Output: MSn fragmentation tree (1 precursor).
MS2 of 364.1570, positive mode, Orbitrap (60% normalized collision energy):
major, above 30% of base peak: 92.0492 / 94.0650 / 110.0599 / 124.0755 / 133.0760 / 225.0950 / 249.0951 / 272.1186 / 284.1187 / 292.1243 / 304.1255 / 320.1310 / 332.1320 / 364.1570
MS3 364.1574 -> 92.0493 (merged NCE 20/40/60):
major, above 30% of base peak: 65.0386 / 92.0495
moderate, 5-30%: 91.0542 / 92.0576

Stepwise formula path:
C20H19FN5O+ -(C14H13FN4O)-> C6H6N+
Adduct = [M+H]+
Formula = C20H18FN5O
Smiles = Cc1cccc(-c2[nH]ncc2-c2ccc(F)c(-c3cnn(CCO)c3)c2)n1
